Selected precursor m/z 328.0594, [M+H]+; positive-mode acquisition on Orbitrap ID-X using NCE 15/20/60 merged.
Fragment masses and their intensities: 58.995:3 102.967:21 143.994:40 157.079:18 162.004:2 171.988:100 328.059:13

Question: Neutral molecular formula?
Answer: C13H17N3OS3
Question: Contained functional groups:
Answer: amide; thioether; thiazole
Question: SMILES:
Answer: Cc1csc(SCC(=O)Nc2nc(C(C)(C)C)cs2)n1
